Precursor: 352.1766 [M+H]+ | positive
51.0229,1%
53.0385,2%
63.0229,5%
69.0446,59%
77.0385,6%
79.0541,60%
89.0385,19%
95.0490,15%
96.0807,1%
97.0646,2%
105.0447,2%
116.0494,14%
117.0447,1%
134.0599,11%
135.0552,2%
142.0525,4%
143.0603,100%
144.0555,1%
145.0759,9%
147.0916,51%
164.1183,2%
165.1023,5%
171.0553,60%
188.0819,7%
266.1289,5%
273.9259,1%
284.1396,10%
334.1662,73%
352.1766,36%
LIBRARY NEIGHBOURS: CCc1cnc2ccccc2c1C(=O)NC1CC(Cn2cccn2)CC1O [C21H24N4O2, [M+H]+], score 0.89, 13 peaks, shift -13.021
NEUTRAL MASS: 351.1695
FORMULA: C19H21N5O2
FRAGMENTS: 334.1662 C19H20N5O+; 171.0553 C10H7N2O+; 143.0603 C9H7N2+; 79.0541 C6H7+; 69.0446 C3H5N2+
SMILES: O=C(NC1CC(Cn2cccn2)CC1O)c1cccc(-c2ccn[nH]2)c1
INSTRUMENT: Orbitrap ID-X, MSn scans merged into one pseudo-MS2
COLLISION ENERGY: merged NCE 15/20/30/40/60
